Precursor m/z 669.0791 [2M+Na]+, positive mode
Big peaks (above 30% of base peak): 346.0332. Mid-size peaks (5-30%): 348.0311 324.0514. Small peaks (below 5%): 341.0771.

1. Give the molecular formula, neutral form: C12H12F3NO4S
2. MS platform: Bruker timsTOF Pro 2
3. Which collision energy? 20 eV
4. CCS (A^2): 229.4
